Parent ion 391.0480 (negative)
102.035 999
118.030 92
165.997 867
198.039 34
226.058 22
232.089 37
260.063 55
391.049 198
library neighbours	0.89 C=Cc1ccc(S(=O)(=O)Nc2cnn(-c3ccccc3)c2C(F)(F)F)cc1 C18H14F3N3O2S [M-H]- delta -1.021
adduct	[M-H]-
candidate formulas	C17H11F3N4O2S (-0.5 ppm), C12H21ClO10S (+2.2 ppm), C18H13FO9 (+2.3 ppm), C13H15F2N4O4PS (+8.4 ppm); 230 CHNOPSFCl formulas within 10 ppm
formula	C17H11F3N4O2S
fragments	165.997 C7H4NO2S-, 102.035 C7H4N-
smiles	c1cc(C#N)cc(S(=O)(=O)Nc2cnn(-c3ccccc3)c2C(F)(F)F)c1
instrument	Bruker timsTOF Pro 2
collision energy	40 eV
ccs	182.8
